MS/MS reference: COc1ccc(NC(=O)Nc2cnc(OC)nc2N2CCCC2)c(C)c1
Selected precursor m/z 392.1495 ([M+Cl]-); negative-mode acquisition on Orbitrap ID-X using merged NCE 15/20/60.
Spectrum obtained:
peak 121.0523 / 100; peak 178.0846 / 90 <C8H10N4O->; peak 193.1078 / 97 <C9H13N4O->; peak 356.1705 / 46 <C18H22N5O3->
